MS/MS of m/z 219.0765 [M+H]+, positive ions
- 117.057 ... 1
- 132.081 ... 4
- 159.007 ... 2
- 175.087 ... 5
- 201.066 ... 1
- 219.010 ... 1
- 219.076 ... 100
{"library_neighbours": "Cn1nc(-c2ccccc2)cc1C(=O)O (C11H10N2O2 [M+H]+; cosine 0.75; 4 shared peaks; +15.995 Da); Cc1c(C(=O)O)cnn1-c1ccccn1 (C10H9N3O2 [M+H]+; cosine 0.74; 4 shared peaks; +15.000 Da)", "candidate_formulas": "C11H10N2O3 (+0.4 ppm), C9H12F2N2S (+1.4 ppm), C8H14ClF3O (+3.2 ppm), C6H11ClN6O (+4.3 ppm); 7 CHNOPSFCl formulas within 5 ppm", "formula": "C11H10N2O3", "smiles": "c1cc(C(=O)O)ccc1-n1c(C)c[nH]c1=O", "instrument": "Orbitrap ID-X", "collision_energy": "NCE 20%"}
